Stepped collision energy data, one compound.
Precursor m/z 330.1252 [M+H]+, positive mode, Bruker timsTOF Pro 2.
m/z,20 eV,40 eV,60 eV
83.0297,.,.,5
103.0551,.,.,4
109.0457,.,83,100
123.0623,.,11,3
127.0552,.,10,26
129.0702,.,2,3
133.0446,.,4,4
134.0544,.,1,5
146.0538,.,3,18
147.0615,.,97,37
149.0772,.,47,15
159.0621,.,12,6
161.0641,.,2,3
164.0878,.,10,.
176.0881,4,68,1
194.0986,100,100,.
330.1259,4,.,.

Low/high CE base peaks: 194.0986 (C11H13FNO+) / 109.0457 (C7H6F+).
Formula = C17H16FN3O3
Smiles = OC1CC(c2cccc(F)c2)N(Cc2nnc(-c3ccco3)o2)C1
